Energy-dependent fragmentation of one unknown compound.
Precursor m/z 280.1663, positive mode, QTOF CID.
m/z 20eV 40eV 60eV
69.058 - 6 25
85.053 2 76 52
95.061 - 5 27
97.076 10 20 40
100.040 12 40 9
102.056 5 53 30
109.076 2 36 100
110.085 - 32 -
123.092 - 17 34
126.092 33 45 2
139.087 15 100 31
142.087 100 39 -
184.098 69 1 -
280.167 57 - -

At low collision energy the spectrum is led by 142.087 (C7H12NO2+); at high energy, 109.076 (C6H9N2+) takes over.
1. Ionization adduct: [M+H]+
2. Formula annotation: C14H21N3O3
3. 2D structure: C=CCOCC(=O)N1CCOCC1c1c(C)n[nH]c1C
